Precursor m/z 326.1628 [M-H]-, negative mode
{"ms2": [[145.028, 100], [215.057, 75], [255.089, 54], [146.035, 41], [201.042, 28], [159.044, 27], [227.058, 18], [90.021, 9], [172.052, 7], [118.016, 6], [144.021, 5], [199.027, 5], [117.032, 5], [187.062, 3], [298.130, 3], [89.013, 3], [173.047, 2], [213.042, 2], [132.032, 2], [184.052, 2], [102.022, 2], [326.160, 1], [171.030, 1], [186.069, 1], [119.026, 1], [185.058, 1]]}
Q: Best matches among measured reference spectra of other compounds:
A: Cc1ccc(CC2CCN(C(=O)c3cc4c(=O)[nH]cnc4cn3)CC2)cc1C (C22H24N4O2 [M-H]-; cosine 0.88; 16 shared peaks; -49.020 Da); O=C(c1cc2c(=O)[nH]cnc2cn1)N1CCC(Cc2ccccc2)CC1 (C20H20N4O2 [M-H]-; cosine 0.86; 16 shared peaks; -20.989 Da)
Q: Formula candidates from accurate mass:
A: C12H24F3N5S (-1.1 ppm), C17H21N5O2 (+1.7 ppm), C12H22ClN9 (+4.3 ppm), C10H26N5O5P (+8.9 ppm); 30 CHNOPSFCl formulas within 10 ppm
Q: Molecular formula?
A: C17H21N5O2
Q: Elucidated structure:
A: O=C(c1cc2c(=O)[nH]cnc2cn1)N1CCCC(N2CCCC2)C1
Q: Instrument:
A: Bruker timsTOF Pro 2
Q: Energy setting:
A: 60 eV
Q: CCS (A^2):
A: 183.1
